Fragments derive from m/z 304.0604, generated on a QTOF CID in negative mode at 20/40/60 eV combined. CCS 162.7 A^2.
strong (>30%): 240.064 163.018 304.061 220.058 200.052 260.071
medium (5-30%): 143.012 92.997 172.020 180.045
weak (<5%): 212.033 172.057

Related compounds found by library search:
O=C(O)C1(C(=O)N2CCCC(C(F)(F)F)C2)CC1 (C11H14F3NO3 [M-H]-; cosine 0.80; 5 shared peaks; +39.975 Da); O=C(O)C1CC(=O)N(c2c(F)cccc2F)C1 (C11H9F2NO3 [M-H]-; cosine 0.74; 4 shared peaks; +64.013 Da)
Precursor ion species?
[M-H]-
Formula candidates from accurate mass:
C13H11F4NO3 (+0.6 ppm), C8H13Cl2N9 (+1.9 ppm), C15H12FNO5 (-7.5 ppm), C11H8F5N5 (-7.6 ppm); 57 CHNOPSFCl formulas within 10 ppm
Deduce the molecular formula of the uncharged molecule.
C13H11F4NO3
Interpreted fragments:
240.064 C12H9F3NO-, 220.058 C12H8F2NO-, 163.018 C7H3F4-
Structure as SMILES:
O=C(O)C1CCCN1C(=O)c1cc(F)cc(C(F)(F)F)c1
